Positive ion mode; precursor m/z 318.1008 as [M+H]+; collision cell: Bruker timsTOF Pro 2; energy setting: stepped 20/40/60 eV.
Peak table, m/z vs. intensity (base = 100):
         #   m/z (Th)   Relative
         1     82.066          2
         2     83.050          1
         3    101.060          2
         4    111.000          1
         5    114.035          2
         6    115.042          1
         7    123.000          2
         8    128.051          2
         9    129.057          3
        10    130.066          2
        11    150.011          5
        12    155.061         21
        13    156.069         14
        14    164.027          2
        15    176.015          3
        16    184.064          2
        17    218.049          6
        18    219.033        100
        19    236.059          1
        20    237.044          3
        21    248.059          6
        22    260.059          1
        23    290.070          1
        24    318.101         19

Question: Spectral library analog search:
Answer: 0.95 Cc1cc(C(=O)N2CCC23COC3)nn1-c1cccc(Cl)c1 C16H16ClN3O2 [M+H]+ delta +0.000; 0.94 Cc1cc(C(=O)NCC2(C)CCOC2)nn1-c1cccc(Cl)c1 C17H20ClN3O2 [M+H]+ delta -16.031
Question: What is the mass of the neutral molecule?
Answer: 317.0931
Question: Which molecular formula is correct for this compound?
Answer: C16H16ClN3O2
Question: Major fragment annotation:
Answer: 248.059 C12H11ClN3O+; 219.033 C11H8ClN2O+; 156.069 C10H8N2+
Question: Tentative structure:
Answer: Cc1cc(C(=O)N2CCC23COC3)nn1-c1ccc(Cl)cc1
Question: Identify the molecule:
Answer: 1-[1-(4-chlorophenyl)-5-methyl-1H-pyrazole-3-carbonyl]-6-oxa-1-azaspiro[3.3]heptane
